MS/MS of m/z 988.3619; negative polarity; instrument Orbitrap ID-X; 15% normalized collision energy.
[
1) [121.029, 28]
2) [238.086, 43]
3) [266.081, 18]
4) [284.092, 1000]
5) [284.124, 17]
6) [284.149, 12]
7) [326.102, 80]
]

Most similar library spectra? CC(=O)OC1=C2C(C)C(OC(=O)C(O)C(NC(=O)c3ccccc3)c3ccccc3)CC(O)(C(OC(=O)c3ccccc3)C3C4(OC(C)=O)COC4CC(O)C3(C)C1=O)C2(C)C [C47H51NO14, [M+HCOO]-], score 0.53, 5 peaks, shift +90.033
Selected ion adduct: [M+HCOO]-
Formula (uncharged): C50H57NO17
Proposed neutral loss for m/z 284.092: C35H44O15
Which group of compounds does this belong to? Lipids and lipid-like molecules / Prenol lipids
What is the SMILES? C1(O)C(O)COC(OC2CC3OCC3(OC(C)=O)C3C(OC(=O)c4ccccc4)C4(O)CC(OC(=O)C(O)C(NC(=O)c5ccccc5)c5ccccc5)C(C)=C(C(O)C(=O)C23C)C4(C)C)C1O
Which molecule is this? 10-Deacetyl-7-xylosyl Paclitaxel
The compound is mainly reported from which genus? Taxus
